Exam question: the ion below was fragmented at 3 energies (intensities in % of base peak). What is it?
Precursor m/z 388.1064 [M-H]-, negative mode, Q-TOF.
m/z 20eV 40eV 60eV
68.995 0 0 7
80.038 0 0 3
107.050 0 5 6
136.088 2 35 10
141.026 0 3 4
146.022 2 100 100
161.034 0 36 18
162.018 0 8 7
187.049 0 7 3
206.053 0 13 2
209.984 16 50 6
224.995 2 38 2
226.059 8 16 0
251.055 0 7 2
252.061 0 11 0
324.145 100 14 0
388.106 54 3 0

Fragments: 224.995 C6H4F3N2O2S-, 209.984 C6H3F3NO2S-, 146.022 C6H3F3N-, 136.088 C7H10N3-
Formula: C15H18F3N5O2S
Smiles: CCN1CCN(S(=O)(=O)c2ccc(C(F)(F)F)nc2)CC1c1ncc[nH]1
